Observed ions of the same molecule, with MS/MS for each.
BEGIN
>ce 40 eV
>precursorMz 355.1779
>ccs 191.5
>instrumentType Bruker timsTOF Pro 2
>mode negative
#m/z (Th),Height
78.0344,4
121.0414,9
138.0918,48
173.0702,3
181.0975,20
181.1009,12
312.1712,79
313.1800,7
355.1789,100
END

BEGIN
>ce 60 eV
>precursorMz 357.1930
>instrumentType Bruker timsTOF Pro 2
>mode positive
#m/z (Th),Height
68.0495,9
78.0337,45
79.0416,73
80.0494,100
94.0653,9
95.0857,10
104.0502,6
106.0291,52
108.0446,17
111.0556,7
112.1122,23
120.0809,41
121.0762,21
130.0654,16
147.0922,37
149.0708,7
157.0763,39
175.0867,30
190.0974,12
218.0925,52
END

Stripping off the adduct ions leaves 356.1852 from 355.1779 as [M-H]-, 356.1857 from 357.1930 as [M+H]+.
- What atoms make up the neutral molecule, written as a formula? C19H24N4O3
- Major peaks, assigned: from the [M-H]- precursor, 313.1800 C18H23N3O2-; 312.1712 C18H22N3O2-; 181.0975 C9H13N2O2-; 138.0918 C8H12NO-; 121.0414 C6H5N2O-
- Best-matching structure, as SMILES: O=C(c1ccncc1)N1CCC(N2C(=O)NC3(CCCCCC3)C2=O)C1
- Give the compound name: 3-[1-(pyridine-4-carbonyl)pyrrolidin-3-yl]-1,3-diazaspiro[4.6]undecane-2,4-dione
